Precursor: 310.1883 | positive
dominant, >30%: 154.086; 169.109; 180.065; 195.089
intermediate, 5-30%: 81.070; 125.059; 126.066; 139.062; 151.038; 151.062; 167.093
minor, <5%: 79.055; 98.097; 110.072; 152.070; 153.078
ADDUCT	[M+H]+
CANDIDATE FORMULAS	C11H24FN5O4 (-0.7 ppm), C14H23N5O3 (+3.0 ppm), C12H25F2N5S (+3.7 ppm), C11H27N5O3S (-7.9 ppm), C19H23N3O (-10.0 ppm); 14 CHNOPSFCl formulas within 10 ppm
FORMULA	C14H23N5O3
FRAGMENTS	195.089 C8H11N4O2+, 169.109 C7H13N4O+, 125.059 C7H9O2+
NAME	3-[4-(dimethylamino)-6-methoxypyrimidin-5-yl]-1-[(1R,2R)-2-hydroxycyclohexyl]urea
SMILES	COc1ncnc(N(C)C)c1NC(=O)NC1CCCCC1O
INSTRUMENT	Bruker timsTOF Pro 2
COLLISION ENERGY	40 eV
CCS	173.2
